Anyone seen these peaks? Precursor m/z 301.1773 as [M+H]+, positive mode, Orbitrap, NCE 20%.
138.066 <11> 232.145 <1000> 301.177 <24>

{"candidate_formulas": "C15H20N6O (+0.5 ppm), C12H21FN6O2 (-3.3 ppm), C14H24F4O2 (-4.1 ppm), C13H25N4O2P (-5.0 ppm); 10 CHNOPSFCl formulas within 5 ppm", "formula": "C15H20N6O", "smiles": "O=C(CCCn1cncn1)N1CCn2nc(C3CC3)cc2C1"}
